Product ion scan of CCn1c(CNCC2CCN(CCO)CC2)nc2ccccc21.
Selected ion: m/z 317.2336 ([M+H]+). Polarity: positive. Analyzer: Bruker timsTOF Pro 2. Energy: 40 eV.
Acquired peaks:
98.0965 = 6
110.0971 = 14
119.0597 = 9
131.0609 = 7
140.1078 = 30
142.1233 = 100
147.0923 = 52
159.0926 = 74
Ion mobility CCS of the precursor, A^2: 174.2
